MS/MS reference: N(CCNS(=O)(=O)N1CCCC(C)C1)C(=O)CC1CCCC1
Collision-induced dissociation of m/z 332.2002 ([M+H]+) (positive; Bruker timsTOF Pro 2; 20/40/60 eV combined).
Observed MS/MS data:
- major: 100.1122 [C6H14N+] 154.1229 [C9H16NO+] 222.1274 [C8H20N3O2S+] 332.2005 [C15H30N3O3S+]
- moderate: 83.0857 [C6H11+] 153.1389 [C9H17N2+] 233.0955 [C9H17N2O3S+]
CCS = 176.7
